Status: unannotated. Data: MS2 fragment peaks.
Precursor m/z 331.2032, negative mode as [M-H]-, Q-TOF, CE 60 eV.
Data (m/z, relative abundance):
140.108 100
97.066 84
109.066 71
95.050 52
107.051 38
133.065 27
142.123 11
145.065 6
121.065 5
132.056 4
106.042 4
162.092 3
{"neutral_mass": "332.2100", "precursor_ion": "C19H27N2O3-", "fragments": "140.108 C8H14NO-, 109.066 C7H9O-, 97.066 C6H9O-", "formula": "C19H28N2O3", "rdbe": "7", "groups": "alcohol; urea; benzene ring", "smiles": "C1CCCC(O)C1CN(C)C(=O)NC1COc2c(C)cccc2C1"}
